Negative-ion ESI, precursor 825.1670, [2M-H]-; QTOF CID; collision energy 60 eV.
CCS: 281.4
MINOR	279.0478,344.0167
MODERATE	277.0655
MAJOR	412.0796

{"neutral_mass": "413.0868", "formula": "C20H19N3O3S2", "fragments": "412.0796 C20H18N3O3S2-", "smiles": "c1(S(=O)(=O)C2CCCC2)ccc(C(=O)Nc2nc(-c3ccccc3)ns2)cc1"}
